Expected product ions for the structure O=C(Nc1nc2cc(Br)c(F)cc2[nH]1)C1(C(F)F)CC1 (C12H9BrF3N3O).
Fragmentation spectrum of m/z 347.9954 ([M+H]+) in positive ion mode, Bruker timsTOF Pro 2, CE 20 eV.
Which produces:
# above 30% of base peak
307.9831 [C12H8BrFN3O+], 327.9893 [C12H9BrF2N3O+], 347.9956 [C12H10BrF3N3O+]
# 5-30%
279.9884 [C11H8BrFN3+], 299.9947 [C11H9BrF2N3+]
# below 5%
255.9524 [C8H4BrFN3O+], 259.9636
CCS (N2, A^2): 169.1
